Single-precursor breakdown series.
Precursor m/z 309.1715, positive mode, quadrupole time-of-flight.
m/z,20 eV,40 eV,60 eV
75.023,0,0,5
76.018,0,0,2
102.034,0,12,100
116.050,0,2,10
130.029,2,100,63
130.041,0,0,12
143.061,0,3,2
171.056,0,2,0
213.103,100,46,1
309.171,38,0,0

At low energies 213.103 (C13H13N2O+) dominates the spectrum; 102.034 (C7H4N+) does so at high energies.
Note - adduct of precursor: [M+H]+
Fragment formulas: 213.103 C13H13N2O+; 130.029 C8H4NO+; 102.034 C7H4N+
Formula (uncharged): C18H20N4O
SMILES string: Cc1cc(C)n(CC2CCCN2C(=O)c2cccc(C#N)c2)n1
